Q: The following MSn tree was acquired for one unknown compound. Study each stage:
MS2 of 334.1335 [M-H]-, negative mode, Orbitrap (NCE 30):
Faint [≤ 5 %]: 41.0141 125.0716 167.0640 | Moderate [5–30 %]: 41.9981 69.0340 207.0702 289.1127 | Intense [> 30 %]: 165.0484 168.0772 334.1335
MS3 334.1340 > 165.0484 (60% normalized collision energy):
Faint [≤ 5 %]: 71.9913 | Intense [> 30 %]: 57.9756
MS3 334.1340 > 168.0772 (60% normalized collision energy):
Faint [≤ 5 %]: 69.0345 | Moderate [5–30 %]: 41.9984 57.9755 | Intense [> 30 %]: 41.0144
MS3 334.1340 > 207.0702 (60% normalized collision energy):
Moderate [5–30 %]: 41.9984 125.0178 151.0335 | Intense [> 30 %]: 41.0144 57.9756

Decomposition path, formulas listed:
C15H20N5O2S- -(C6H9NO2)-> C9H11N4S-
Q: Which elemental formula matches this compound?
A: C15H21N5O2S
Q: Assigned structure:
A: NC(=O)C1(O)CCN(c2nn3cc(C4CCCC4)nc3s2)CC1
